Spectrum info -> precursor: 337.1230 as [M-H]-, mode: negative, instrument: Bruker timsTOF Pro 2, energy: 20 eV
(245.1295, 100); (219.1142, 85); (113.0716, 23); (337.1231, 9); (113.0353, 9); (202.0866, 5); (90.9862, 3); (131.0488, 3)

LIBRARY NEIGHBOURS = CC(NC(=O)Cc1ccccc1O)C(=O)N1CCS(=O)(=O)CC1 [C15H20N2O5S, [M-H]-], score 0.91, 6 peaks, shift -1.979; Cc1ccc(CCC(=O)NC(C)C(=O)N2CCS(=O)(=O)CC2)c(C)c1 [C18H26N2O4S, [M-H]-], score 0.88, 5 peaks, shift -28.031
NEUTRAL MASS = 338.1300
CANDIDATE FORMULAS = C16H22N2O4S (+0.7 ppm), C19H21F3S (-3.9 ppm), C15H27ClO4S (-4.7 ppm), C8H18F4N6O4 (-6.8 ppm); 67 CHNOPSFCl formulas within 10 ppm
FORMULA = C16H22N2O4S
FRAGMENTS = 245.1295 C14H17N2O2-; 219.1142 C12H15N2O2-; 113.0716 C5H9N2O-
SMILES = Cc1ccc(CC(=O)NC(C)C(=O)N2CCS(=O)(=O)CC2)cc1
